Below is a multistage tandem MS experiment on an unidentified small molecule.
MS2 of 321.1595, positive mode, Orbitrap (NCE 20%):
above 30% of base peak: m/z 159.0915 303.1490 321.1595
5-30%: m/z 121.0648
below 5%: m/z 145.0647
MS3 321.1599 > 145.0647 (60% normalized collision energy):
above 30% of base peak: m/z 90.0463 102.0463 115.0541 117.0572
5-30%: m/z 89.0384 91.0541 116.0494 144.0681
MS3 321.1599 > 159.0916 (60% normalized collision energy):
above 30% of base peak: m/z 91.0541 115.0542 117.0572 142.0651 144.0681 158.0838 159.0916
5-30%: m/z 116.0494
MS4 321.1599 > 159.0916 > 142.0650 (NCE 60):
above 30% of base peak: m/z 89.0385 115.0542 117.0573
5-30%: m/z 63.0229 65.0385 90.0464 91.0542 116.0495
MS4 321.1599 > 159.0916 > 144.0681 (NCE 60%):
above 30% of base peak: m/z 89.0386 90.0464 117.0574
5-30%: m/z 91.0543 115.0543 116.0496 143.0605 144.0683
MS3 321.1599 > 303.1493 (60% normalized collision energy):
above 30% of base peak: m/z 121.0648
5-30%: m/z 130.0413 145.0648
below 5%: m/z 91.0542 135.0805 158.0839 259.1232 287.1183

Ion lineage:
C20H21N2O2+ -(C10H12N2O)-> C10H9O+
C20H21N2O2+ -(C10H10O2)-> C10H11N2+ -(H3N)-> C10H8N+
C20H21N2O2+ -(C10H10O2)-> C10H11N2+ -(CH3)-> C9H8N2+
C20H21N2O2+ -(H2O)-> C20H19N2O+
adduct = [M+H]+
formula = C20H20N2O2
smiles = COc1ccc(CCC(=O)Nc2cccc3ccc(C)nc23)cc1
